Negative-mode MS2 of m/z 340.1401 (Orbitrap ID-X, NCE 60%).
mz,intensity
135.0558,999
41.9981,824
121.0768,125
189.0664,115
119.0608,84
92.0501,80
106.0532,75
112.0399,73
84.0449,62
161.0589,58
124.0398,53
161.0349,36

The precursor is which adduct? [M-H]-. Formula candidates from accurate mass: C12H28ClN5S2 (-0.3 ppm), C12H20ClN9O (-1.6 ppm), C14H23ClF3N3O (-2.3 ppm), C15H21F2N5S (-3.5 ppm), C17H19N5O3 (-4.1 ppm); 24 CHNOPSFCl formulas within 5 ppm. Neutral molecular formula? C17H19N5O3. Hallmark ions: 41.9981 = cyanate. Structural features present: amide; lactam; benzene ring; pyrazole. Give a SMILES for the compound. CN1C(=O)CC(C(=O)Nc2cccc(C(N)=O)c2)C1c1ccnn1C.
